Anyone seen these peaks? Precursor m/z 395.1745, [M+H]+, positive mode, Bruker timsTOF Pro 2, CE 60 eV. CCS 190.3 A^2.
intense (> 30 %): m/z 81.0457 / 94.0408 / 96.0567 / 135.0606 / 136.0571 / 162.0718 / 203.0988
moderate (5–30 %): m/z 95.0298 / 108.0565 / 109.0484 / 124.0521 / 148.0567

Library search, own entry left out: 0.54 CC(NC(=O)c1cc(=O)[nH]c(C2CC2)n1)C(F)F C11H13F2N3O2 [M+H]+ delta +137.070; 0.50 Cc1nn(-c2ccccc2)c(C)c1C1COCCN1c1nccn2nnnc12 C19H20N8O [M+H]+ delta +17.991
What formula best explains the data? C19H19FN8O
Peak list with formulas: 203.0988 C12H12FN2+, 95.0298 C6H4F+
Sum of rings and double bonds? 14
Any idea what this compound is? 3-[1-(2-fluorophenyl)-3,5-dimethyl-1H-pyrazol-4-yl]-4-{[1,2,3,4]tetrazolo[1,5-a]pyrazin-8-yl}morpholine
Annotated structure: C1(c2c(C)nn(-c3ccccc3F)c2C)COCCN1c1nccn2nnnc12
